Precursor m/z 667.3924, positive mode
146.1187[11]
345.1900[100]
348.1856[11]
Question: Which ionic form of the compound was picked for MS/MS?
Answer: [2M+Na]+
Question: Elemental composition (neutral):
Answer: C16H26N4O3
Question: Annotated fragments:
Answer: 345.1900 C16H26N4NaO3+, 146.1187 C7H16NO2+
Question: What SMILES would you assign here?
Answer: CC(C)(C)c1ncc(NC(=O)NCC2(CCO)CCOC2)cn1
Question: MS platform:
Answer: Bruker timsTOF Pro 2
Question: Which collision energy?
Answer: 60 eV
Question: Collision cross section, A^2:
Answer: 255.7
